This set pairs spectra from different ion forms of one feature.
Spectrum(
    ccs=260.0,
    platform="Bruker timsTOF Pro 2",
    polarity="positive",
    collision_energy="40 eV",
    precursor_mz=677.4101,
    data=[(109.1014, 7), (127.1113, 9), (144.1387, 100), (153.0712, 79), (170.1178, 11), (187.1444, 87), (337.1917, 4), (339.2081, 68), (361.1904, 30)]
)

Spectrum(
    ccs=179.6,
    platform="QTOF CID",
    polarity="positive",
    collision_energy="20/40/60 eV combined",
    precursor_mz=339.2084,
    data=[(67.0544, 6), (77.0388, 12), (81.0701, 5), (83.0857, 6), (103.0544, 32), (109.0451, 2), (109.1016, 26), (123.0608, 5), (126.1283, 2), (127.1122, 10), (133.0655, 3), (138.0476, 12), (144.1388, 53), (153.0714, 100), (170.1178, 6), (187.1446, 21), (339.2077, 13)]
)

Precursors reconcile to 338.2014 from 677.4101 as [2M+H]+, 338.2011 from 339.2084 as [M+H]+.
{"formula": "C18H27FN2O3", "fragments": "from the [M+H]+ precursor, 187.1446 C9H19N2O2+; 153.0714 C9H10FO+; 144.1388 C8H18NO+; 109.1016 C8H13+; 103.0544 C8H7+", "smiles": "COc1cccc(F)c1C(C)NC(=O)NCC1CCOC1C(C)C"}
